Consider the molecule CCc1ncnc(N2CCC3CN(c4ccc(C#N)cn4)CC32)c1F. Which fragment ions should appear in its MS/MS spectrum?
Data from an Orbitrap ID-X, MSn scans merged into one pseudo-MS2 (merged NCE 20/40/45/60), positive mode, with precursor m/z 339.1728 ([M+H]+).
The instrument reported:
m/z	67.0540	79.0540	121.0395	132.0555	142.0524	142.0773	143.0603	154.0773	170.0712	198.1024	220.1245	339.1725
Height	5	9	10	5	7	7	10	11	29	51	28	100
